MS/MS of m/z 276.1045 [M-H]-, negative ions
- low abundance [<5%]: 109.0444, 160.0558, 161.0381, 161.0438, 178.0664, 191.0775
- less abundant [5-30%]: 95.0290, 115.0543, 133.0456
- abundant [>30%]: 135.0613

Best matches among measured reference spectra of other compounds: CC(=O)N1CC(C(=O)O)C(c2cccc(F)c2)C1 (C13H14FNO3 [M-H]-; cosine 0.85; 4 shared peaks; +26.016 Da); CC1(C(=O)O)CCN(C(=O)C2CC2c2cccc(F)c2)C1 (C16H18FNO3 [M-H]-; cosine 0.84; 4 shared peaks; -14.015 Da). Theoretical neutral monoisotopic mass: 277.1114. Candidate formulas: C6H18F2N5O3P (+0.9 ppm), C15H16FNO3 (+1.3 ppm), C13H13F2N5 (-7.7 ppm); 21 CHNOPSFCl formulas within 10 ppm. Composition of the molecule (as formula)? C15H16FNO3. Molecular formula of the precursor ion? C15H15FNO3-. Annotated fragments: 135.0613 C9H8F-; 133.0456 C9H6F-; 115.0543 C9H7-. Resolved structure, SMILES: O=C(O)C1CCN(C(=O)C2CC2c2cccc(F)c2)C1. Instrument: Bruker timsTOF Pro 2. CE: 40 eV. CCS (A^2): 178.8.
